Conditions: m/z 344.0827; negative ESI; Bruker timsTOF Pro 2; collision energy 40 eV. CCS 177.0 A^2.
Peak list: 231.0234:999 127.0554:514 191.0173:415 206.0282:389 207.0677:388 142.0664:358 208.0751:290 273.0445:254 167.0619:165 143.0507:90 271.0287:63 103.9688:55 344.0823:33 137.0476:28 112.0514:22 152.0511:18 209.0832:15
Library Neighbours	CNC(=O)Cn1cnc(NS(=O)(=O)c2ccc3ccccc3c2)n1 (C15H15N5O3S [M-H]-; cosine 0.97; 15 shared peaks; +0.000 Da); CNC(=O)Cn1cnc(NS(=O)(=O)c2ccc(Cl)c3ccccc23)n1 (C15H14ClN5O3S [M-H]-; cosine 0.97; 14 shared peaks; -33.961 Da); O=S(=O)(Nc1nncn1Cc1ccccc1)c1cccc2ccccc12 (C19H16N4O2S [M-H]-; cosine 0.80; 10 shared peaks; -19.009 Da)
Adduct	[M-H]-
Neutral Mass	345.0896
Formula	C15H15N5O3S
Fragments	206.0282 C10H8NO2S-, 191.0173 C10H7O2S-, 127.0554 C10H7-
Groups	amide; sulfonamide; benzene ring
Name	N-methyl-2-[3-(naphthalene-1-sulfonamido)-1H-1,2,4-triazol-1-yl]acetamide
Smiles	CNC(=O)Cn1cnc(NS(=O)(=O)c2cccc3ccccc23)n1
